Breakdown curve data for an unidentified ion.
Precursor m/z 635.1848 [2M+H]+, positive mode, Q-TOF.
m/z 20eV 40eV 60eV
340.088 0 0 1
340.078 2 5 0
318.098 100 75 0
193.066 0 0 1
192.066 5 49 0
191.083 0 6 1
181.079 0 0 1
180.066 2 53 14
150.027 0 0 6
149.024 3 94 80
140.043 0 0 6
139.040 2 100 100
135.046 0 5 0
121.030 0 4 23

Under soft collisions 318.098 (C16H16NO6+) leads; under hard collisions 139.040 (C7H7O3+) leads.
Can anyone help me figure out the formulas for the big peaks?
318.098 C16H16NO6+, 192.066 C10H10NO3+, 180.066 C9H10NO3+, 149.024 C8H5O3+, 139.040 C7H7O3+, 121.030 C7H5O2+
Formula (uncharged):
C16H15NO6
In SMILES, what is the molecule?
Cc1oc(CN(C)C(=O)c2cccc3c2OCO3)cc1C(=O)O
